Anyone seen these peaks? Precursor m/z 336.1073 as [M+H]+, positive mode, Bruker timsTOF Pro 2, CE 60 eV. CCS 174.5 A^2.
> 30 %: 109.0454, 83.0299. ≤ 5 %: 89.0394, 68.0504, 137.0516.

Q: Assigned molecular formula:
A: C17H18FNO3S
Q: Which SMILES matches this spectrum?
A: O=S(=O)(c1ccc(C)c(F)c1)N1CCC(Oc2ccccc2)C1
Q: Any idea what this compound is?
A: (3S)-1-(3-fluoro-4-methylbenzenesulfonyl)-3-phenoxypyrrolidine
